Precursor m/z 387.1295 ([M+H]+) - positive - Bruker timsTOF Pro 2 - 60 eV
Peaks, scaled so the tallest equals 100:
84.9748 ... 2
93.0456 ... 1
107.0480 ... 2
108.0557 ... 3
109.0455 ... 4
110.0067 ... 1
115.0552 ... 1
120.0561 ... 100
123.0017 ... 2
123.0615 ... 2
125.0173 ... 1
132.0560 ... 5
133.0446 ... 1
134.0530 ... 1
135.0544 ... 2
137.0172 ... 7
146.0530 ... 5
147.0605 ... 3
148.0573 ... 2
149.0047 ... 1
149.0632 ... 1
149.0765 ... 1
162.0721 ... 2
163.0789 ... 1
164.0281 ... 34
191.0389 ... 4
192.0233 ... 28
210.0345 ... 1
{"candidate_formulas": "C14H22F4N4S2 (+0.1 ppm), C19H19FN4O2S (+2.5 ppm), C18H23FO6S (+5.9 ppm); 142 CHNOPSFCl formulas within 10 ppm", "formula": "C19H19FN4O2S", "precursor_ion": "C19H20FN4O2S+", "smiles": "Cc1cc(C2CN(C(=O)c3csc(-c4cnn(C)c4)n3)CCO2)ccc1F"}
